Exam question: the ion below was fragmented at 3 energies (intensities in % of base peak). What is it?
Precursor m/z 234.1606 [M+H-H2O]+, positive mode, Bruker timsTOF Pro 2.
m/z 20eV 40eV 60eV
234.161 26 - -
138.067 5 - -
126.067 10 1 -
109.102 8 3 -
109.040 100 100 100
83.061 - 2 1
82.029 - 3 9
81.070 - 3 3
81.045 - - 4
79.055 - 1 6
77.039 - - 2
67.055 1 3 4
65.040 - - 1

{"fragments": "109.040 C5H5N2O+", "formula": "C13H21N3O2", "smiles": "Cn1cc(C(=O)NCC2(O)CCCCCC2)cn1"}
